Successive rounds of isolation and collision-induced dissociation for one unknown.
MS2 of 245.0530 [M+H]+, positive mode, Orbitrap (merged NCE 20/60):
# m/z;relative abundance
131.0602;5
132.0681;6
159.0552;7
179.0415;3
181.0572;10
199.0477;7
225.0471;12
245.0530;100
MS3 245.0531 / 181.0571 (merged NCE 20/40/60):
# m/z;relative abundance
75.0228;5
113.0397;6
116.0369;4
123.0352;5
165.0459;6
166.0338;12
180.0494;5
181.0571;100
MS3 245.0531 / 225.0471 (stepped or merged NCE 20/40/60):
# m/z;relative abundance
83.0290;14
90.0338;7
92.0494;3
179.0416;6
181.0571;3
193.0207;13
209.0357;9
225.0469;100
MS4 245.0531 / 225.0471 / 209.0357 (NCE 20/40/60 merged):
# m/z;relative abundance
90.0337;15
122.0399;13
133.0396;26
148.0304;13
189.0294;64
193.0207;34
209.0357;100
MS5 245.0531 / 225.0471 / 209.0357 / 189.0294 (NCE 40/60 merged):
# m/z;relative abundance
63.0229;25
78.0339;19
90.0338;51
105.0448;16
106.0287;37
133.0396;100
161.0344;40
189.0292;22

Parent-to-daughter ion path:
C10H8F3N2O2+, minus CHFO2 gives C9H7F2N2+
C10H8F3N2O2+, minus FH gives C10H7F2N2O2+
- Formula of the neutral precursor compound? C10H7F3N2O2
- Tentative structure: Cn1c(C(F)(F)F)nc2cc(C(=O)O)ccc21
